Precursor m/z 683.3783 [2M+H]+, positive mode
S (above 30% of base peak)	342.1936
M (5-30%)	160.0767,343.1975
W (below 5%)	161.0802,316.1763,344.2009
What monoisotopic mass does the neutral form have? 341.1852
MolecularFormula: C18H23N5O2
Give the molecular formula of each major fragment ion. 342.1936 C18H24N5O2+, 160.0767 C10H10NO+
Write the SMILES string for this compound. Cc1nc(C2CC2)ccc1C(=O)N(C)CC1OCCC1c1ncn[nH]1
Instrument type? Bruker timsTOF Pro 2
CE: 40 eV
CCS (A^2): 252.0
